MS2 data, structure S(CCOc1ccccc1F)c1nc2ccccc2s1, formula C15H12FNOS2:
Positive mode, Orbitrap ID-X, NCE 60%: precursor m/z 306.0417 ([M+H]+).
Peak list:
high, over 30%	165.978 [C7H4NS2+],91.054 [C7H7+],109.045 [C7H6F+],167.994 [C7H6NS2+],194.009 [C9H8NS2+],166.986 [C7H5NS2+],136.021 [C7H6NS+]
mid, 5 to 30%	111.060 [C7H8F+],139.055 [C8H8FO+],58.995 [C2H3S+],113.040 [C6H6FO+],65.039 [C5H5+],160.021,119.049 [C8H7O+]
low, up to 5%	108.003
